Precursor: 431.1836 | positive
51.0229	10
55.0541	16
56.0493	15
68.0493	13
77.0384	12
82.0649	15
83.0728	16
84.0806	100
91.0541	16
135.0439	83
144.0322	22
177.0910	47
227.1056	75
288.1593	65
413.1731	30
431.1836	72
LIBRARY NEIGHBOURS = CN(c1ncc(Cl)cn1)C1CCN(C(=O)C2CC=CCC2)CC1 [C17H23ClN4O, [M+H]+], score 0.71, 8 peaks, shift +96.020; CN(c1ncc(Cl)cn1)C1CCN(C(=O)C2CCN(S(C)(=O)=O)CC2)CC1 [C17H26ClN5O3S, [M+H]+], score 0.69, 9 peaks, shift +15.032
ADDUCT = [M+H]+
FORMULA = C22H27ClN4O3
NEUTRAL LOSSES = H2O (water) to 413.1731
SMILES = CN(c1ncc(Cl)cn1)C1CCN(C(=O)COc2cccc3c2OC(C)(C)C3)CC1
INSTRUMENT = Orbitrap ID-X, MSn scans merged into one pseudo-MS2
COLLISION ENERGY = NCE 20/30/40/60 merged
